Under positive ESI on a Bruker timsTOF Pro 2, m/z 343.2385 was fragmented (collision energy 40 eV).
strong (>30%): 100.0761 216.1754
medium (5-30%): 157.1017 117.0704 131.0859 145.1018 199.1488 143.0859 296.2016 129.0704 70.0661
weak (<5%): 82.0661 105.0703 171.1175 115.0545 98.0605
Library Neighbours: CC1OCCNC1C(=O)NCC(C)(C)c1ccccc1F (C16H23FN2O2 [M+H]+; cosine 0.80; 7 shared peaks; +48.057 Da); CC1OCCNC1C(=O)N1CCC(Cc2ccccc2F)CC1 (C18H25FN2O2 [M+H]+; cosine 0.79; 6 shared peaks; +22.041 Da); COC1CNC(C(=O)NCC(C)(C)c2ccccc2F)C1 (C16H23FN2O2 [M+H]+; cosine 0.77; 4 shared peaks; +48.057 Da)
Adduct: [M+H]+
Formula: C21H30N2O2
Fragments: 216.1754 C15H22N+; 157.1017 C12H13+; 100.0761 C5H10NO+
Rdbe: 8
Smiles: C1CN(C(=O)C2(N)CCOCC2)CC2(CCCCc3ccccc32)C1
